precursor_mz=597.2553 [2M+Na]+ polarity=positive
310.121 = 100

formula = C17H18FNO2
fragments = 310.121 C17H18FNNaO2+
instrument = Bruker timsTOF Pro 2
collision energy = stepped 20/40/60 eV
ccs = 239.8
